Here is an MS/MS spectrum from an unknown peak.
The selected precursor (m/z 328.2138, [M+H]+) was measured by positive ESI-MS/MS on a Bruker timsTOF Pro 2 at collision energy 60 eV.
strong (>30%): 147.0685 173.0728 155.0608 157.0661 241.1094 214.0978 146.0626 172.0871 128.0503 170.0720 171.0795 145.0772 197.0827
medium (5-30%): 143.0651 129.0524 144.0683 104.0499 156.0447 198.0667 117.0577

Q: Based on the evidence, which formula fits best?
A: C18H25N5O
Q: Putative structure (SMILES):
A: CN(C)CCN(C(=O)c1cccc(Nc2cnn(C)c2)c1)C1CC1
